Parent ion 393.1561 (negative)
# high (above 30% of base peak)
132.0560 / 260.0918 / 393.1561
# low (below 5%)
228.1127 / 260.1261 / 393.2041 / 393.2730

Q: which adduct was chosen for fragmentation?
[M-H]-
Formula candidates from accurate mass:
C9H22F4N10OS (-0.3 ppm), C21H22N4O4 (-1.8 ppm), C15H28Cl2N6O2 (-4.3 ppm); 61 CHNOPSFCl formulas within 5 ppm
Formula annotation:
C21H22N4O4
Major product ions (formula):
260.0918 C14H14NO4-
Resolved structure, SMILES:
N(C(=O)C(NC(=O)c1ccc2c(c1)OCO2)C(C)CC)c1nc2ccccc2[nH]1
Annotated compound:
N-(1H-1,3-BENZODIAZOL-2-YL)-2-[(2H-1,3-BENZODIOXOL-5-YL)FORMAMIDO]-3-METHYLPENTANAMIDE
Instrument:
Orbitrap ID-X
Energy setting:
NCE 20
